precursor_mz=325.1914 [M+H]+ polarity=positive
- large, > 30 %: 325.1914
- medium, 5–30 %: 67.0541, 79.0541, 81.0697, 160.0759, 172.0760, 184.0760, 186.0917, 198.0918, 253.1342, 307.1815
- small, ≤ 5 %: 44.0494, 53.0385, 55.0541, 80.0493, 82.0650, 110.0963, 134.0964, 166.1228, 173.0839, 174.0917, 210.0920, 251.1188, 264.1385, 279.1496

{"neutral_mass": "324.1838", "candidate_formulas": "C11H26FN6O2P (+0.7 ppm), C20H24N2O2 (+1.1 ppm), C15H25ClN6 (+3.7 ppm), C18H29O3P (-4.0 ppm), C19H29ClO2 (-4.6 ppm); 14 CHNOPSFCl formulas within 5 ppm", "formula": "C20H24N2O2", "rdbe": "10", "class": "Alkaloids and derivatives > Cinchona alkaloids", "np_class": "Alkaloids / Tryptophan alkaloids", "smiles": "C=CC1CN2CCC1CC2C(O)c1ccnc2ccc(OC)cc12", "main_genus": "Cinchona", "instrument": "Orbitrap ID-X", "collision_energy": "NCE 20/45/60 merged"}
